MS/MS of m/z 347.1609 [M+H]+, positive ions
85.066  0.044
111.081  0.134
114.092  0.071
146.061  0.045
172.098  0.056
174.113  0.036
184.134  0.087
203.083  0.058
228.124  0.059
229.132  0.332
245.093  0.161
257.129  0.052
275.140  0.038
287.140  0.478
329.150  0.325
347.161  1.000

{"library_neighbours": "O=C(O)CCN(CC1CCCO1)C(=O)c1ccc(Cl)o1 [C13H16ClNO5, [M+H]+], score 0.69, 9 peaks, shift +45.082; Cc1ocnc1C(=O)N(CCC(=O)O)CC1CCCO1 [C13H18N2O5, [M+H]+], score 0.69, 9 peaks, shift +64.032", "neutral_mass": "346.1529", "formula": "C18H22N2O5", "fragments": "329.150 C18H21N2O4+; 287.140 C16H19N2O3+; 245.093 C13H13N2O3+; 228.124 C11H18NO4+; 203.083 C11H11N2O2+; 184.134 C10H18NO2+; 114.092 C6H12NO+; 111.081 C7H11O+", "rdbe": "9", "smiles": "OC(=O)CCN(CC1CCCO1)C(=O)C(C)Oc1ccccc1C#N", "instrument": "Bruker timsTOF Pro 2", "collision_energy": "20 eV", "ccs": "177.2"}
